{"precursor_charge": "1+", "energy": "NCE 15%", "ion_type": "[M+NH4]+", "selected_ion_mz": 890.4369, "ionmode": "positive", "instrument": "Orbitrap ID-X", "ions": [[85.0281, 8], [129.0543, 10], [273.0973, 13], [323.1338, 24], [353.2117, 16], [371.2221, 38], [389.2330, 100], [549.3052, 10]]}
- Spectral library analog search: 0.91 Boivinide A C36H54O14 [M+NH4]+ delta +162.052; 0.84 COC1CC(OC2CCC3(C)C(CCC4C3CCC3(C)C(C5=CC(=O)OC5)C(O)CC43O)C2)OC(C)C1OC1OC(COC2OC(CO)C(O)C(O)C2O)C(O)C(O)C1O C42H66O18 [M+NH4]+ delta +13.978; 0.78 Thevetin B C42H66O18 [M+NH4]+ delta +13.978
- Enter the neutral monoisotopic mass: 872.4042
- Which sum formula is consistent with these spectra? C42H64O19
- Class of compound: Lipids and lipid-like molecules > Steroids and steroid derivatives > Steroid lactones
- Biosynthetic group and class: Terpenoids; Steroids
- Elucidated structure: OC1C(OC2C(C)OC(OC3CCC4(C=O)C(CCC5C4CCC4(C)C(C6=CC(=O)OC6)CCC54O)C3)C(O)C2OC)OC(COC2OC(CO)C(O)C(O)C2O)C(O)C1O
- State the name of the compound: Thevetin A
- Reported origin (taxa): Thevetia peruviana, Thevetia neriifolia
